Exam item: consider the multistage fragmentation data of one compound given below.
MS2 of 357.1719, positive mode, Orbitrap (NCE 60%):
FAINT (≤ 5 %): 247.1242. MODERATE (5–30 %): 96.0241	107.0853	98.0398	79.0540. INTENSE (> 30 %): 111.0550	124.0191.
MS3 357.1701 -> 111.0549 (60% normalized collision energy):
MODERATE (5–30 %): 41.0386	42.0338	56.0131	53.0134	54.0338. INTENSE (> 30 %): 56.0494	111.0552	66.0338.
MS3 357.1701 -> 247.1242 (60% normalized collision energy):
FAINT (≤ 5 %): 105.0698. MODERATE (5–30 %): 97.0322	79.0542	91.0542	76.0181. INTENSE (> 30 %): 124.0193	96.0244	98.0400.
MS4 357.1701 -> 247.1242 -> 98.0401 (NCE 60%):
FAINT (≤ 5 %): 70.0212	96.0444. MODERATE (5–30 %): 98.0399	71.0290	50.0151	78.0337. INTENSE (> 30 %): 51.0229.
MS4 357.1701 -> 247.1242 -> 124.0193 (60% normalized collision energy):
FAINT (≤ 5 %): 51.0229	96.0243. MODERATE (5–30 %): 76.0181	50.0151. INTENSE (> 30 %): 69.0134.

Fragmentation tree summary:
C19H22FN4O2+ -(C14H15FN2O)-> C5H7N2O+
C19H22FN4O2+ -(C5H6N2O)-> C14H16FN2O+ -(C9H11NO)-> C5H5FN+
C19H22FN4O2+ -(C5H6N2O)-> C14H16FN2O+ -(C8H13N)-> C6H3FNO+
{"adduct": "[M+H]+", "formula": "C19H21FN4O2", "name": "2-{[2-(3-fluoropyridine-4-carbonyl)-octahydrocyclopenta[c]pyrrol-3a-yl]methoxy}-5-methylpyrimidine", "smiles": "Cc1cnc(OCC23CCCC2CN(C(=O)c2ccncc2F)C3)nc1"}
